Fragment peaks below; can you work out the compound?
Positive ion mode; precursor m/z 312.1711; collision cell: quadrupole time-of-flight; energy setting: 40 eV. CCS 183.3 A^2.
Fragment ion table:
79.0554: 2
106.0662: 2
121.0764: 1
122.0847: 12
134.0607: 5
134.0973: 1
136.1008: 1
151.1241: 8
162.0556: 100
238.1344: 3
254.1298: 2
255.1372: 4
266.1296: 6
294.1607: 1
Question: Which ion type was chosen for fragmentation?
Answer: [M+H]+
Question: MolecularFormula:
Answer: C18H21N3O2
Question: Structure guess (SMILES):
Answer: CCN(C)c1cccc(NC(=O)c2cc3c([nH]c2=O)CCC3)c1
Question: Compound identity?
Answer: N-{3-[ethyl(methyl)amino]phenyl}-2-oxo-1H,2H,5H,6H,7H-cyclopenta[b]pyridine-3-carboxamide
